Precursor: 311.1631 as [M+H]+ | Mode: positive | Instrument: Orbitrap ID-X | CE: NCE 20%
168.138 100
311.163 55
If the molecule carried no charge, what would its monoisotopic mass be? 310.1560
Possible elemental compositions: C14H23N4O2P (-0.1 ppm), C15H23ClN4O (-0.7 ppm), C15H22F4O2 (+0.7 ppm), C12H24ClFN4O2 (-4.4 ppm), C18H21F3O (+4.4 ppm); 16 CHNOPSFCl formulas within 5 ppm
Elemental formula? C15H23ClN4O
Give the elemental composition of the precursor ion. C15H24ClN4O+
Give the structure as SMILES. CN(c1ncc(Cl)cn1)C1CCN(CC2CCCO2)CC1
Proper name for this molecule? 5-chloro-N-methyl-N-{1-[(oxolan-2-yl)methyl]piperidin-4-yl}pyrimidin-2-amine
